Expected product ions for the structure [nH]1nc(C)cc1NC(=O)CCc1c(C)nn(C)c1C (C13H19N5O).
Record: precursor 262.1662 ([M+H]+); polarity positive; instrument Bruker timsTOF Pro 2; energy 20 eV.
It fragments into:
123.092 100 C7H11N2+
165.103 64 C9H13N2O+
262.167 60 C13H20N5O+
98.072 23 C4H8N3+
CCS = 162.9
